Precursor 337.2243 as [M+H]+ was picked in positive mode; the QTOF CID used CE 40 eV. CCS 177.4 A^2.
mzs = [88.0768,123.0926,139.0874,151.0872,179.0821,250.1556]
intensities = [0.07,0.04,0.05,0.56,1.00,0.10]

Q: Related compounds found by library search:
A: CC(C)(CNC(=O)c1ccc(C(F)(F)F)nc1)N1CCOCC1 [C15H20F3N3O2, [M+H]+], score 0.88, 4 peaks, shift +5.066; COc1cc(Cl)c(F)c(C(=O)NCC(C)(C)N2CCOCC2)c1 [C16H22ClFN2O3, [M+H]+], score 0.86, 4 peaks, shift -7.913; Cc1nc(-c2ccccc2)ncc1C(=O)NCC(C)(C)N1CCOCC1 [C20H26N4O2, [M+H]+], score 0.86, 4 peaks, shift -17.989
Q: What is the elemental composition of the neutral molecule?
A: C17H28N4O3
Q: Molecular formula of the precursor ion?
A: C17H29N4O3+
Q: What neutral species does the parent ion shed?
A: C4H9NO (morpholine) to 250.1556
Q: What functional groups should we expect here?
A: amide, tertiary amine, morpholine, pyrimidine
Q: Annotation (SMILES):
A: CC(C)c1cc(=O)n(CC(=O)NCC(C)(C)N2CCOCC2)cn1
